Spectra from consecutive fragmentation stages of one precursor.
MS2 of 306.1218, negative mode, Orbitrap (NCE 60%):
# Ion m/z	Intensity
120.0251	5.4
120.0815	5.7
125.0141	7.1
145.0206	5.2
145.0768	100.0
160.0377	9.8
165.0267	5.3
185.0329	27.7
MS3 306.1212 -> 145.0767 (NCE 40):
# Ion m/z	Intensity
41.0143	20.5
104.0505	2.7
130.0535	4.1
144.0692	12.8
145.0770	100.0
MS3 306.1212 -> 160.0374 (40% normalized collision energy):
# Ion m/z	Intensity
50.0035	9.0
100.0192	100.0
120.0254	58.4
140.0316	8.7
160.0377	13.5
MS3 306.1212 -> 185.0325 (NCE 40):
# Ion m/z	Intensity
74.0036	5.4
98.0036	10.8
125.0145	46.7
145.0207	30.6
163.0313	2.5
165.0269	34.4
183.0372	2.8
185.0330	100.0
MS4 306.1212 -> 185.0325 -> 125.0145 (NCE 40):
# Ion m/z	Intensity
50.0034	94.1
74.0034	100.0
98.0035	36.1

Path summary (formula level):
C16H15F3N3- -(C7H6F3N)-> C9H9N2-
C16H15F3N3- -(C8H11N)-> C8H4F3N2- -(F3H3)-> C8HN2-
Precursor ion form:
[M-H]-
Which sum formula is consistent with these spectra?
C16H16F3N3
Title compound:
1A-116
Connectivity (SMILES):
Cc1cc(C)cc(NC(N)=Nc2ccccc2C(F)(F)F)c1
